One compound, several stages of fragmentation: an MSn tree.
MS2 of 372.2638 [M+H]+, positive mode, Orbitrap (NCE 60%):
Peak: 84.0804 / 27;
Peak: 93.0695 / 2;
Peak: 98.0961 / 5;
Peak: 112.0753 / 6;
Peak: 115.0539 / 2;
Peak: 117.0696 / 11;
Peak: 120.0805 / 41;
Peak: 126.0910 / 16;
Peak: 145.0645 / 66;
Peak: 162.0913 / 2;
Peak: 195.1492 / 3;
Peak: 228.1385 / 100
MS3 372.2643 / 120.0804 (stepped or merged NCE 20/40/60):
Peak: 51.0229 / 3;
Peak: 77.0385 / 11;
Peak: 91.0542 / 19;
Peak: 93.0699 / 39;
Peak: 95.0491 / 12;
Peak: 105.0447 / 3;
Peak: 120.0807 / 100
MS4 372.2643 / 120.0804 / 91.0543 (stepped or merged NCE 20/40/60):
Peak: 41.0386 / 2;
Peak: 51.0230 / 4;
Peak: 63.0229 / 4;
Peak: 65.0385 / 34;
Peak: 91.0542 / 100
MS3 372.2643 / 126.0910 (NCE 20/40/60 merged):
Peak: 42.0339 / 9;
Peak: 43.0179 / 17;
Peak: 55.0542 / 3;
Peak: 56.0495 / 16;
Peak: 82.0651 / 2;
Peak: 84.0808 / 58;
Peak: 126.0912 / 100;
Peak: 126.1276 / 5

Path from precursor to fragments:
C22H34N3O2+, minus C14H24N2O2 gives C8H10N+, minus CH3N gives C7H7+
C22H34N3O2+, minus C15H22N2O gives C7H12NO+
Question: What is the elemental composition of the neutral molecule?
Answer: C22H33N3O2
Question: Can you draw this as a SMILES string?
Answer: CC(=O)NC(CC(=O)N1CCCC1CN1CCCCC1)c1ccc(C)cc1
